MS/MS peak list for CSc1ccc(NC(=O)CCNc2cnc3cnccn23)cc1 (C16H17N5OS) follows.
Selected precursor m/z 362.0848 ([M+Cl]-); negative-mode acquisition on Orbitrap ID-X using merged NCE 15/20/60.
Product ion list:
strong (>30%): 123.014 [C6H5NS-] 138.038 [C7H8NS-] 326.108 [C16H16N5OS-]
medium (5-30%): 180.048 [C9H10NOS-] 362.084
weak (<5%): 66.034
